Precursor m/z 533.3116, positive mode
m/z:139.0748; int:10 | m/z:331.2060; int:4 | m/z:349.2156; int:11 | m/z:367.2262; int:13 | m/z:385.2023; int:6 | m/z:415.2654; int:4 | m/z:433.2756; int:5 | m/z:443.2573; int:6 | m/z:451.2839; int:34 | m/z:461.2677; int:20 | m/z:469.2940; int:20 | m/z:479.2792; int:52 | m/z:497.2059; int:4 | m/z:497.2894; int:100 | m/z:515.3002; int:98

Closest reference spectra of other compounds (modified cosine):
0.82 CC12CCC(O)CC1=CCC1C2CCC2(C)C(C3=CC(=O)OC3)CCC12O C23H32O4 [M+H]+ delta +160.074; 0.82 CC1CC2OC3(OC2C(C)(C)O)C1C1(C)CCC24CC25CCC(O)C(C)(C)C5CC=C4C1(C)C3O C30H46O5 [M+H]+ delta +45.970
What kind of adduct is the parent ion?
[M+H]+
Neutral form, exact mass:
532.3036
From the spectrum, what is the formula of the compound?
C30H44O8
Give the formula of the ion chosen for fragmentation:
C30H45O8+
What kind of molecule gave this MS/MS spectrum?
Lipids and lipid-like molecules / Prenol lipids
Biosynthetic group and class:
Terpenoids / Triterpenoids / Lanostane, Tirucallane and Euphane triterpenoids
Annotated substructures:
carboxylic acid; ketone; alcohol; steroid-type tetracycle
Structure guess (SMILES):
C12(C)C(O)C(=O)C3=C(C(O)CC4C3(C)CCC(O)C4(C)C)C1(C)C(=O)CC2C(C)CC(=O)CC(C)C(=O)O
What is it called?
Ganoderic Acid G
Natural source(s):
Ganoderma lucidum
Instrument:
Orbitrap ID-X
Energy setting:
NCE 15
